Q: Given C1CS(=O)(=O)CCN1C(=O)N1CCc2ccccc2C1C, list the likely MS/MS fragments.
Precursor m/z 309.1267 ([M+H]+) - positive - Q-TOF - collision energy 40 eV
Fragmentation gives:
[91.054,0.32] [C7H7+] [103.054,0.03] [C8H7+] [115.054,0.07] [C9H7+] [116.063,0.14] [C9H8+] [129.071,0.18] [C10H9+] [131.086,1.00] [C10H11+] [132.081,0.16] [C9H10N+] [136.044,0.15] [C4H10NO2S+] [144.003,0.06] [145.006,0.06] [C4H5N2O2S+] [156.082,0.03] [C11H10N+] [157.065,0.03] [C11H9O+] [174.091,0.36] [C11H12NO+]
